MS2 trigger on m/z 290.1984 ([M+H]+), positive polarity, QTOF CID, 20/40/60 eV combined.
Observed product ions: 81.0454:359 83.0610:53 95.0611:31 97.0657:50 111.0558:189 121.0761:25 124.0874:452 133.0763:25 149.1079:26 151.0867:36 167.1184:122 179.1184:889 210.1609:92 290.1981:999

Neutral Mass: 289.1903
Precursor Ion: C15H24N5O+
Fragments: 179.1184 C10H15N2O+; 167.1184 C9H15N2O+; 124.0874 C6H10N3+; 111.0558 C5H7N2O+; 81.0454 C4H5N2+
Formula: C15H23N5O
Rdbe: 7
Groups: tertiary amine; imidazole; pyrazole
Smiles: CN(Cc1cc[nH]n1)CC1CCCOC1c1nccn1C
